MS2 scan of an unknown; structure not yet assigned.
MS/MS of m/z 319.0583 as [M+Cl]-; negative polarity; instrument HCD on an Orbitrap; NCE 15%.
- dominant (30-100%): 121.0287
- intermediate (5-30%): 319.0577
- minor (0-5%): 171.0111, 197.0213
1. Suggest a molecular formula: C13H16O7
2. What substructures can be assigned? aldehyde, alcohol, glycoside, benzene ring
3. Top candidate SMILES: O=Cc1ccc(OC2OC(CO)C(O)C(O)C2O)cc1
4. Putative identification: Helicide
